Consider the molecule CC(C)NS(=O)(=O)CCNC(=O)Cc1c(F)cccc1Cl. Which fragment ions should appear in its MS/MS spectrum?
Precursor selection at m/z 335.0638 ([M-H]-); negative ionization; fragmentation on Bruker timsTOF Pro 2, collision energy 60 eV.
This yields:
63.964 21 O2S-
64.971 17 HO2S-
93.996 18 CH4NO2S-
102.034 12
105.997 53 C2H4NO2S-
120.011 5
121.020 45
122.027 10
130.029 37 C8H4NO-
136.043 35 C4H10NO2S-
143.007 17 C7H5ClF-
148.043 6 C5H10NO2S-
150.011 7 C8H5ClN-
164.998 7
166.006 100 C8H5ClNO-
180.020 8
Collision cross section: 173.7
